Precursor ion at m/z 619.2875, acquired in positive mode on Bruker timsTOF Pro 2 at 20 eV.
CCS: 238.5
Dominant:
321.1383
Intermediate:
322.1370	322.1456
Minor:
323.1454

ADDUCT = [2M+Na]+
NEUTRAL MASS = 298.1493
FORMULA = C15H20F2N2O2
RDBE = 6
